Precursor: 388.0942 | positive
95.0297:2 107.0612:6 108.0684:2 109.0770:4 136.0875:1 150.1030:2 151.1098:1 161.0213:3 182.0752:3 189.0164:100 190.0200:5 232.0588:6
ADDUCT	[M+H]+
CANDIDATE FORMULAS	C9H22ClF3N5O2PS (-0.8 ppm), C16H16F3N3O3S (+1.2 ppm), C12H22ClF4NO4S (-6.4 ppm), C15H24ClF2NO2S2 (-9.3 ppm); 166 CHNOPSFCl formulas within 10 ppm
FORMULA	C16H16F3N3O3S
RDBE	9
SMILES	S1(=O)CCN(C(=O)c2ccc(OC(F)(F)F)cc2)C(c2cnn(C)c2)C1
INSTRUMENT	Bruker timsTOF Pro 2
COLLISION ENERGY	40 eV
CCS	193.8
